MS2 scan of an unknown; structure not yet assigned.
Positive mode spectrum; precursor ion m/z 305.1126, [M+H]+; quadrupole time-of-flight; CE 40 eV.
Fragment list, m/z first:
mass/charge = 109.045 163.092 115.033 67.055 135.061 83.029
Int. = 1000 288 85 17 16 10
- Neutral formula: C16H17FN2OS
- Which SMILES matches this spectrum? C1CCCC1(C(=O)Nc1nc(C)cs1)c1ccccc1F
